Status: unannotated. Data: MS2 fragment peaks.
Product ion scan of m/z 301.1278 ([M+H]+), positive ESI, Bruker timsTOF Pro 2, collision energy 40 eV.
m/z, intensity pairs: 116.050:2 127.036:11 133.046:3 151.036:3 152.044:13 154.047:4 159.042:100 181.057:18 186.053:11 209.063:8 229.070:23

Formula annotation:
C13H15F3N4O
Best-matching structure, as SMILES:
CCC(O)Cn1nnc(Cc2ccc(C(F)(F)F)cc2)n1
What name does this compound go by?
(2S)-1-(5-{[4-(trifluoromethyl)phenyl]methyl}-2H-1,2,3,4-tetrazol-2-yl)butan-2-ol
